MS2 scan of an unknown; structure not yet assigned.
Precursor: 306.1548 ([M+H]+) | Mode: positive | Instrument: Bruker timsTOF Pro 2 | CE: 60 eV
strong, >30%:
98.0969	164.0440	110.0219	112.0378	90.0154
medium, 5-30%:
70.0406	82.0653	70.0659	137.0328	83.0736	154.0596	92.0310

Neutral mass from [M+H]+: 306.1548 - 1.0073 = 305.1475 Da.
Accurate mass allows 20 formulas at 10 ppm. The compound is C12H18F3N5O (+3.9 ppm, 5 rings plus double bonds).
Formulas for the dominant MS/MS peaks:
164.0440 C5H5F3N3+, loss of C7H14N2O
112.0378 C3H5F3N+, loss of C9H14N4O
110.0219 C3H3F3N+, loss of C9H16N4O
98.0969 C6H12N+, loss of C6H7F3N4O
90.0154 C3H2F2N+, loss of C9H17FN4O
82.0653 C5H8N+, loss of C7H11F3N4O
70.0406 C2H4N3+, loss of C10H15F3N2O
Fragment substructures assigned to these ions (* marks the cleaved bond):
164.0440 *CC(n1cncn1)C(F)(F)F
112.0378 *NCC(*)C(F)(F)F
110.0219 *NCC(*)C(F)(F)F
98.0969 *C1CCCNC1C
The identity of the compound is FC(F)(F)C(CNC(=O)C1CCCNC1C)n1cncn1, formula C12H18F3N5O.
